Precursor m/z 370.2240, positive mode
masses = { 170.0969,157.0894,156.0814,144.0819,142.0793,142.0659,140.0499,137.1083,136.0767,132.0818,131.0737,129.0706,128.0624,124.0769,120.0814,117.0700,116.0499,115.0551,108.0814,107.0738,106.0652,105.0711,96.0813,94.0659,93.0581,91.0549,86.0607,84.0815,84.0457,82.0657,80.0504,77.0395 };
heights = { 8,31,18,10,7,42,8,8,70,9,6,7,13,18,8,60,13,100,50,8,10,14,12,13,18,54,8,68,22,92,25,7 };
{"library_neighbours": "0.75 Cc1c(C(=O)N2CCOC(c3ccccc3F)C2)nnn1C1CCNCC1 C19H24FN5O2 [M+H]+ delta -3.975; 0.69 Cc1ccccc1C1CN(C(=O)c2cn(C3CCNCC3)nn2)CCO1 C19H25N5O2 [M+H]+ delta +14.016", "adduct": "[M+H]+", "candidate_formulas": "C20H27N5O2 (+0.7 ppm), C18H32N3O3P (-3.8 ppm), C19H32ClN3O2 (-4.3 ppm), C17H33F2NO3S (+4.9 ppm), C12H28FN7O5 (+8.5 ppm); 33 CHNOPSFCl formulas within 10 ppm", "formula": "C20H27N5O2", "precursor_ion": "C20H28N5O2+", "fragments": "117.0700 C9H9+, 115.0551 C9H7+, 91.0549 C7H7+, 84.0815 C5H10N+, 82.0657 C5H8N+", "diagnostic_ions": "84.0815 = tetrahydropyridinium (piperidine type)", "smiles": "Cc1c(C(=O)N2CCOC(C)(c3ccccc3)C2)nnn1C1CCNCC1", "name": "2-methyl-4-[5-methyl-1-(piperidin-4-yl)-1H-1,2,3-triazole-4-carbonyl]-2-phenylmorpholine", "instrument": "Bruker timsTOF Pro 2", "collision_energy": "60 eV", "ccs": "195.2"}
